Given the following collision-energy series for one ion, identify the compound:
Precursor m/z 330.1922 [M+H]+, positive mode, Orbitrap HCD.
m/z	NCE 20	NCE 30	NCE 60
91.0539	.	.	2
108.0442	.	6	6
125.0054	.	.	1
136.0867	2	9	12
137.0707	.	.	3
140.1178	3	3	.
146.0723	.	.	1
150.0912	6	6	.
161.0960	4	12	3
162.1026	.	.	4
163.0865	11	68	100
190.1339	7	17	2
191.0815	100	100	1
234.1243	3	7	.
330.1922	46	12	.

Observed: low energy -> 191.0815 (C10H11N2O2+) base peak; high energy -> 163.0865 (C9H11N2O+) base peak.
1. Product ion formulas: 191.0815 C10H11N2O2+; 190.1339 C11H16N3+; 163.0865 C9H11N2O+; 136.0867 C7H10N3+
2. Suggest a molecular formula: C17H23N5O2
3. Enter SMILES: Cc1cc(C)n(CCNC(=O)C(C)n2nc3c(cc2=O)CCC3)n1
